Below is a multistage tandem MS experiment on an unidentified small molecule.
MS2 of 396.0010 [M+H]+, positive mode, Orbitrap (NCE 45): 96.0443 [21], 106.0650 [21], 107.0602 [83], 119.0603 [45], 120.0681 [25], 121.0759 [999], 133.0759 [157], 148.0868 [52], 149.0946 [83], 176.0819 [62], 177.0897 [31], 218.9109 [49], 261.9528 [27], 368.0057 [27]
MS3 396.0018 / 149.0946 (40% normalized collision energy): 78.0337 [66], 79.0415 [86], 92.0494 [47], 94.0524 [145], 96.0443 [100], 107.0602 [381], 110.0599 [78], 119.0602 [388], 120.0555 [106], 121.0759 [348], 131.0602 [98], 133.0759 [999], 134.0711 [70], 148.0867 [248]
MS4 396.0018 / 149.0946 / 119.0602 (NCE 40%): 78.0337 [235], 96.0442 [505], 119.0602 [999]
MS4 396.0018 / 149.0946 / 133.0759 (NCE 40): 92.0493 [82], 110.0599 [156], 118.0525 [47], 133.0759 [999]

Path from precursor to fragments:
C15H15BrN3O3S+, minus C7H4BrO3S gives C8H11N3+, minus CH4N gives C7H7N2+
C15H15BrN3O3S+, minus C7H4BrO3S gives C8H11N3+, minus H2N gives C8H9N2+
Best-fit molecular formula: C15H14BrN3O3S. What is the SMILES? O=C1CN(S(=O)(=O)c2ccc(Br)cc2)CCN1c1ccccn1.
